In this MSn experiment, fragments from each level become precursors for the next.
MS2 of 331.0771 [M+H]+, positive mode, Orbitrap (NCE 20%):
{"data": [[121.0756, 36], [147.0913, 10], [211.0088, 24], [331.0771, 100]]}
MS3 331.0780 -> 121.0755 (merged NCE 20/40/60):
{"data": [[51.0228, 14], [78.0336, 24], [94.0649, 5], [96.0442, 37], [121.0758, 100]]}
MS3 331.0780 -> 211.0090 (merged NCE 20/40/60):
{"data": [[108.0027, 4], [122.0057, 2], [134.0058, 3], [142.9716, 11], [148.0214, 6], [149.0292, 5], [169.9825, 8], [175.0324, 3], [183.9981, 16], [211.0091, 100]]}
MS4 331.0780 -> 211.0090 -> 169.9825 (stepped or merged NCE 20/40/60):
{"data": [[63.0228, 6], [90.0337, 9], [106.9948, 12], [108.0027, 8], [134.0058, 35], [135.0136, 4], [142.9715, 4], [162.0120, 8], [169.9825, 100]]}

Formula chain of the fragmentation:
C16H16ClN4S+ -(C9H7ClN2S)-> C7H9N2+
C16H16ClN4S+ -(C7H8N2)-> C9H8ClN2S+ -(C2H3N)-> C7H5ClNS+
Provide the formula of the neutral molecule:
C16H15ClN4S
Elucidated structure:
c1ccc(Cl)c2nc(N3CCN(c4ccccn4)CC3)sc12
Which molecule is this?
4-chloro-2-[4-(pyridin-2-yl)piperazin-1-yl]-1,3-benzothiazole
